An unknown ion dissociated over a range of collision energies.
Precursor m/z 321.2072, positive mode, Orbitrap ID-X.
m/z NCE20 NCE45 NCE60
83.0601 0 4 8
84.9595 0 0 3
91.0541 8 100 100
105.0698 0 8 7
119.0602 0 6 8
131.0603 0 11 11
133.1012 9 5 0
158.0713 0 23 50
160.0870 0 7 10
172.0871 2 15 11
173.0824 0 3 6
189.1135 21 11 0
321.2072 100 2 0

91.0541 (C7H7+) becomes the base peak at high energy, while 321.2072 (C20H25N4+) holds that role at low energy.
Adduct	[M+H]+
Formula	C20H24N4
Smiles	Cc1nccn1-c1ncccc1CNC(c1ccccc1)C(C)C
